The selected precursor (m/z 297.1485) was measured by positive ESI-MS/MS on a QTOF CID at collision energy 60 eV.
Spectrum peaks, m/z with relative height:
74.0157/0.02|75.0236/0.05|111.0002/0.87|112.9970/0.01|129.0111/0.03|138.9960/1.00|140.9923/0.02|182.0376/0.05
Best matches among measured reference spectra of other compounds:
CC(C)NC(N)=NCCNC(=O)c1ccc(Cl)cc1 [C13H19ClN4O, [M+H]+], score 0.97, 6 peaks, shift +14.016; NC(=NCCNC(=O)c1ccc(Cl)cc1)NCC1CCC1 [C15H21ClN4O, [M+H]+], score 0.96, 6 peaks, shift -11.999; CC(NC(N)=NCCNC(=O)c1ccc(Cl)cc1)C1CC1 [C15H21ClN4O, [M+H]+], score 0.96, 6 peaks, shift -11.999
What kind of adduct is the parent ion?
[M+H]+
Formula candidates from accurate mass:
C14H21ClN4O (+2.8 ppm), C13H21N4O2P (+3.4 ppm), C12H25FN2OS2 (+6.7 ppm), C17H17FN4 (-8.4 ppm); 31 CHNOPSFCl formulas within 10 ppm
Provide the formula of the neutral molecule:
C14H21ClN4O
Name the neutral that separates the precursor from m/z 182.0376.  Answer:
C5H13N3
Degree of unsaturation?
6
Which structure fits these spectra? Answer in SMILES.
CC(C)CNC(N)=NCCNC(=O)c1ccc(Cl)cc1
